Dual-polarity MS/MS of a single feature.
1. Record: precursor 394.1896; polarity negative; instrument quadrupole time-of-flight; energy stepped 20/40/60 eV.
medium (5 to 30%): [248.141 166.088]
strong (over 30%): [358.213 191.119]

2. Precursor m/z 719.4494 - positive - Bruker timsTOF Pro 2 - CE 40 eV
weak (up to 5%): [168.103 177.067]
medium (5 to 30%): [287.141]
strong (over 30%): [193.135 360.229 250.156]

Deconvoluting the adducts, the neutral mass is 359.2202 from 394.1896 as [M+Cl]-, 359.2211 from 719.4494 as [2M+H]+.
Q: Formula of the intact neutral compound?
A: C20H29N3O3
Q: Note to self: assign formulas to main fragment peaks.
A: from the [M+Cl]- precursor, 358.213 C20H28N3O3-, 248.141 C13H18N3O2-, 191.119 C11H15N2O-, 166.088 C9H12NO2-
Q: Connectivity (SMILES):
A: CCN(CC)C(=O)c1cccc(NC(=O)CNC(=O)C2CCCCC2)c1
Q: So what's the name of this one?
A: 3-[2-(cyclohexylformamido)acetamido]-N,N-diethylbenzamide
